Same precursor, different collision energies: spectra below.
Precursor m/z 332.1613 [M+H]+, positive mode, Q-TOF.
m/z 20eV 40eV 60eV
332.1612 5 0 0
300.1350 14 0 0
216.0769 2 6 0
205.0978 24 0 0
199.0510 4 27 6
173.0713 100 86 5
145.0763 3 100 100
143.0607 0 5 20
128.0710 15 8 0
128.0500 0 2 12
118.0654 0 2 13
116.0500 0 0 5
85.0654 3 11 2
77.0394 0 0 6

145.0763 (C9H9N2+) becomes the base peak at high energy, while 173.0713 (C10H9N2O+) holds that role at low energy.
Q: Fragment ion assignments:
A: 300.1350 C16H18N3O3+; 205.0978 C11H13N2O2+; 199.0510 C11H7N2O2+; 173.0713 C10H9N2O+; 145.0763 C9H9N2+; 143.0607 C9H7N2+; 128.0710 C6H10NO2+; 128.0500 C9H6N+
Q: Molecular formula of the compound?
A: C17H21N3O4
Q: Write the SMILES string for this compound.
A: COC(=O)c1c(NC(=O)N2CCCC2CO)c2ccccc2n1C
